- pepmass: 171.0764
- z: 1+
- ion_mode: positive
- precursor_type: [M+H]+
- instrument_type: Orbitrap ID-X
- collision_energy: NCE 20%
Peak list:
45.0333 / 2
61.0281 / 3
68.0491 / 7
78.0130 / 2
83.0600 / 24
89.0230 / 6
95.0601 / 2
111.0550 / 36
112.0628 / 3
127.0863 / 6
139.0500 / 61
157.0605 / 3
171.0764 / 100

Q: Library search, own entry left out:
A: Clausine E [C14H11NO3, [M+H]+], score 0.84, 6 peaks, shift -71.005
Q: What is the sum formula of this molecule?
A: C7H10N2O3
Q: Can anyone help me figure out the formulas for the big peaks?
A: 139.0500 C6H7N2O2+, 127.0863 C6H11N2O+, 111.0550 C5H7N2O+, 89.0230 C3H5O3+, 83.0600 C4H7N2+
Q: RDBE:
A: 4
Q: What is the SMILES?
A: COC(C(=O)O)c1cnn(C)c1
